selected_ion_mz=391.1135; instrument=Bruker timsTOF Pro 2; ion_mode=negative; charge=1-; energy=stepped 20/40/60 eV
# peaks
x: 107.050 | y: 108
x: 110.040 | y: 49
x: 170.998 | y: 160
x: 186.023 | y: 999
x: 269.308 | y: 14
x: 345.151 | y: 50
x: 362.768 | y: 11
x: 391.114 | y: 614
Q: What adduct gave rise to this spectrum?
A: [M-H]-
Q: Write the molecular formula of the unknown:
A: C19H21FN2O4S
Q: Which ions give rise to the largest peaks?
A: 186.023 C7H8NO3S-, 110.040 C6H5FN-, 107.050 C7H7O-
Q: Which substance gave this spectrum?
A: N-(4-fluorophenyl)-1-(4-methoxybenzenesulfonyl)piperidine-4-carboxamide
Q: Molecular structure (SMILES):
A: COc1ccc(S(=O)(=O)N2CCC(C(=O)Nc3ccc(F)cc3)CC2)cc1
